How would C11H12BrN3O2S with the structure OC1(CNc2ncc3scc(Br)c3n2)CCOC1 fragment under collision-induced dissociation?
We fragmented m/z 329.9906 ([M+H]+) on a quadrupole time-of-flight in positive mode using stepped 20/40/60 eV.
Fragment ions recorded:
83.0503 11
133.9942 7
136.0100 2
199.9171 3
212.9120 26
214.9278 10
229.9390 4
241.9389 100
266.9453 3
281.9697 6
311.9808 14
329.9907 44
Ion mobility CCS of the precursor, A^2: 162.5
